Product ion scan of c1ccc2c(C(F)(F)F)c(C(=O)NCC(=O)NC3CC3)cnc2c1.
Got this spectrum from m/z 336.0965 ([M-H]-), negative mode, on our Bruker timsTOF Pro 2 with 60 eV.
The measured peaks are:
213.0457; 12.2 / 197.0367; 3.2 / 196.0378; 82.9 / 176.0322; 100.0 / 156.0252; 60.3 / 146.0402; 8.7 / 139.0488; 4.0 / 136.0194; 5.5 / 126.0356; 39.6 / 68.9958; 19.9
